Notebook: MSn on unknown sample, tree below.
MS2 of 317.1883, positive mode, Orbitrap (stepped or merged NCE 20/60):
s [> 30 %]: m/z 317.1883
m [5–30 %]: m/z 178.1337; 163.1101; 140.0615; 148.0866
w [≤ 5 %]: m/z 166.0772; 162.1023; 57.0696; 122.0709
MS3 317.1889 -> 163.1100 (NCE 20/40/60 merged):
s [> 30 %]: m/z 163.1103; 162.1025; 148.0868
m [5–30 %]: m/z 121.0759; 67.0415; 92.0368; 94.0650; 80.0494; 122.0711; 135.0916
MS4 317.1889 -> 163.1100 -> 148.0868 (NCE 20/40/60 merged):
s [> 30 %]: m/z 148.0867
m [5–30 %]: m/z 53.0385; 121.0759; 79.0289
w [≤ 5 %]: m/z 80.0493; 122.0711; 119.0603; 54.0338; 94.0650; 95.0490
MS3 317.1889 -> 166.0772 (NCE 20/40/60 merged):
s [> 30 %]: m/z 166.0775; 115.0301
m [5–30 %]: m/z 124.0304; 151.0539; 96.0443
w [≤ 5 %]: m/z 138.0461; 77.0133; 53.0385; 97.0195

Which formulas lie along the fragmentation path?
C16H22FN6+ -(C8H13N3)-> C8H9FN3+
- Precursor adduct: [M+H]+
- Assigned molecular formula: C16H21FN6
- Proposed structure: CC(C)(C)c1ccc(N2CCN(c3ncc(F)cn3)CC2)nn1
